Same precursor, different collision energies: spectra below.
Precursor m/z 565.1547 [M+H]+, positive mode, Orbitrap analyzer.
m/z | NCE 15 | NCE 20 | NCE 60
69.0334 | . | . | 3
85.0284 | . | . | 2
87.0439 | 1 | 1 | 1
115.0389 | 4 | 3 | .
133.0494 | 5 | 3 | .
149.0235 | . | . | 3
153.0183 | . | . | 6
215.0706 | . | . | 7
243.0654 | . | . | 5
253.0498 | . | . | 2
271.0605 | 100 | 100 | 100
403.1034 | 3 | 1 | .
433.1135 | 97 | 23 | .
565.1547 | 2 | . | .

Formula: C26H28O14
Name: Ambocin
Smiles: O=c1c(-c2ccc(O)cc2)coc2cc(OC3OC(COC4OCC(O)(CO)C4O)C(O)C(O)C3O)cc(O)c12
